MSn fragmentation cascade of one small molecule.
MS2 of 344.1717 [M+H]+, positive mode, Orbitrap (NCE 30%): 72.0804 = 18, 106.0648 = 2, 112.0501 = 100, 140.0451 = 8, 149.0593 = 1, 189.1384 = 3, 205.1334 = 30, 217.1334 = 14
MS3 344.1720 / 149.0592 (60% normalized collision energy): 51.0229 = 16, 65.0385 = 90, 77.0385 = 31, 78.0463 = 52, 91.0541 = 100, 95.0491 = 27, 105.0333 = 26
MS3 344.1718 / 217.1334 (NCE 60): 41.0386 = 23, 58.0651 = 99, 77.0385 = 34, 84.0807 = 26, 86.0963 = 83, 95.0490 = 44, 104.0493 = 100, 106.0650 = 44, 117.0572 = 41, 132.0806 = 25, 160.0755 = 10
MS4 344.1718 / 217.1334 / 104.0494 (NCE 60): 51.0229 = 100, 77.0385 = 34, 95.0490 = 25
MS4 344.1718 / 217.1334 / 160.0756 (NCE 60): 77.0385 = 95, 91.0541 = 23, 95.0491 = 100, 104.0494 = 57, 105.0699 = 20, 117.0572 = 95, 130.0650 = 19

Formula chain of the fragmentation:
C17H22N5O3+, minus C4H5N3O2 gives C13H17N2O+, minus C6H11NO gives C7H6N+
C17H22N5O3+, minus C4H5N3O2 gives C13H17N2O+, minus C3H7N gives C10H10NO+
formula	C17H21N5O3
smiles	CCN(C(=O)Cn1ncn(C)c1=O)C1CCN(c2ccccc2)C1=O
